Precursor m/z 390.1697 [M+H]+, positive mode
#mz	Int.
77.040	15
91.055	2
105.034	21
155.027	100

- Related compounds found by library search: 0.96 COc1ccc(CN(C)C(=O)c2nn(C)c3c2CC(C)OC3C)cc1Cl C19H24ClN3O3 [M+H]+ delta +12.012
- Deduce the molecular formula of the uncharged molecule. C19H24ClN5O2
- Major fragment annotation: 155.027 C8H8ClO+, 105.034 C7H5O+, 77.040 C6H5+
- SMILES: c1(OC)ccc(CNC2CCN(c3nc(C(N)=O)nc(C)c3C)C2)cc1Cl
- Instrument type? Bruker timsTOF Pro 2
- Collision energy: 60 eV
- CCS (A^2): 194.2
